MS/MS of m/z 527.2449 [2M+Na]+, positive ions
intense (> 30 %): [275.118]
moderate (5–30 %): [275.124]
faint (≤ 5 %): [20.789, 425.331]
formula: C13H17FN2O2
precursor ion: C26H34F2N4NaO4+
instrument: Bruker timsTOF Pro 2
collision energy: 40 eV
ccs: 224.1
